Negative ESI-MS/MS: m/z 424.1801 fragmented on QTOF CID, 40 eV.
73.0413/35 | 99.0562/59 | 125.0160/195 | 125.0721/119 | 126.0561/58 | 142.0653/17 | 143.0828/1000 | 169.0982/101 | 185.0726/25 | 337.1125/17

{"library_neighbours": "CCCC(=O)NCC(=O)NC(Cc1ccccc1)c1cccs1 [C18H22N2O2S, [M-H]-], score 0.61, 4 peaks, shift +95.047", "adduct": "[M-H]-", "neutral_mass": "425.1870", "candidate_formulas": "C10H27F3N9O4P (-0.5 ppm), C24H28ClN3O2 (+0.9 ppm), C10H30F2N9O3PS (-5.7 ppm), C24H25F2N3O2 (-9.7 ppm); 120 CHNOPSFCl formulas within 10 ppm", "formula": "C24H28ClN3O2", "name": "N-[1-(3-chlorophenyl)propan-2-yl]-3-(1H-indol-3-yl)-2-(2-methylpropanamido)propanamide", "smiles": "C(C)(Cc1cccc(Cl)c1)NC(=O)C(Cc1c[nH]c2ccccc12)NC(=O)C(C)C"}
